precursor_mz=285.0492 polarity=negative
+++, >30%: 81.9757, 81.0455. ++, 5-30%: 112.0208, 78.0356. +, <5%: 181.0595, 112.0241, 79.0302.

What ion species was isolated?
[M-H]-
What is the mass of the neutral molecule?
286.0558
Formula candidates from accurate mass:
C12H9F3N2O3 (-0.2 ppm), C10H14N4O2S2 (+2.3 ppm), C15H8F2N2O2 (+3.8 ppm), C8H11N6O4P (-5.1 ppm), C12H15ClN2O2S (+7.7 ppm); 47 CHNOPSFCl formulas within 10 ppm
Provide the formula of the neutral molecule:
C10H14N4O2S2
Peak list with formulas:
81.0455 C4H5N2-, 79.0302 C4H3N2-
Give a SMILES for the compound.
Cc1nc(CNS(=O)(=O)c2cnn(C)c2)sc1C
Which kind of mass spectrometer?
Bruker timsTOF Pro 2
Collision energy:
60 eV
CCS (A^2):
168.5
